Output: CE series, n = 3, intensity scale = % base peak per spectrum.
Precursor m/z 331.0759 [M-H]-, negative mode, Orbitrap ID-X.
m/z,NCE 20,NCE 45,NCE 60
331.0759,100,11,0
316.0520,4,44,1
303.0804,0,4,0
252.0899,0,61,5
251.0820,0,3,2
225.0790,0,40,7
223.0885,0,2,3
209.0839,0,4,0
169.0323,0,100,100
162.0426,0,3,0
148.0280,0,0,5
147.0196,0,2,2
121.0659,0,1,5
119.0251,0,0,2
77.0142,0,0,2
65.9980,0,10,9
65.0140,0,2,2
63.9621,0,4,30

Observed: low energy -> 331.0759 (C16H15N2O4S-) base peak; high energy -> 169.0323 (C8H9O2S-) base peak.
1. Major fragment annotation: 316.0520 C15H12N2O4S-, 169.0323 C8H9O2S-, 63.9621 O2S-
2. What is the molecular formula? C16H16N2O4S
3. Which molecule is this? 4-ETHYL-N-(3-METHYL-2-OXO-2,3-DIHYDRO-1,3-BENZOXAZOL-6-YL)BENZENE-1-SULFONAMIDE
4. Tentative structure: CCc1ccc(S(=O)(=O)Nc2ccc3c(c2)oc(=O)n3C)cc1
